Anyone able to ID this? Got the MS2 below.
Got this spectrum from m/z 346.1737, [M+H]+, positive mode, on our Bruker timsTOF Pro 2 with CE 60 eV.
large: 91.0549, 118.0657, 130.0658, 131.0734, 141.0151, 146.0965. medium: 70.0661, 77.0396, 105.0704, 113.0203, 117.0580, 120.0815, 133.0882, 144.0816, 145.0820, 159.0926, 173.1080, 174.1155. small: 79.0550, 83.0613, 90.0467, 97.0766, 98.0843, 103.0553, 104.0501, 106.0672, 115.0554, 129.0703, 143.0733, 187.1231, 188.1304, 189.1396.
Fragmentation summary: 174.1155 C11H14N2+; 146.0965 C10H12N+; 141.0151 C7H3F2O+; 131.0734 C9H9N+; 113.0203 C6H3F2+. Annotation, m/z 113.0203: C6H3F2+. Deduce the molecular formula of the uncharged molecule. C19H21F2N3O. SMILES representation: CN1CCN(c2ccccc2CNC(=O)c2ccc(F)cc2F)CC1.
